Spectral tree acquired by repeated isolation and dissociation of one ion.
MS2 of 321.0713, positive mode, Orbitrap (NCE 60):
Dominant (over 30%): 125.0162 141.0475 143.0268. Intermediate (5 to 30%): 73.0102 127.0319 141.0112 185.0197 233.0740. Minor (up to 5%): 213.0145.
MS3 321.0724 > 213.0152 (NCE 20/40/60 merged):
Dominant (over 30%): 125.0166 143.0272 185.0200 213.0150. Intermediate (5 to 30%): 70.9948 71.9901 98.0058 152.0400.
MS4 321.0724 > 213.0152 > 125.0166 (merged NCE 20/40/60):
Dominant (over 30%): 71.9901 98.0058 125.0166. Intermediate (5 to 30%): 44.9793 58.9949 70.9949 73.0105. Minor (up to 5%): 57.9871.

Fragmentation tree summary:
C15H17N2O2S2+ -(C7H8O)-> C8H9N2OS2+ -(C3H4OS)-> C5H5N2S+
Q: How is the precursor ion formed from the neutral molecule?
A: [M+H]+
Q: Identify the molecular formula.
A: C15H16N2O2S2
Q: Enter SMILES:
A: COc1ccccc1C1SC(C)C(=O)N1c1ncc(C)s1
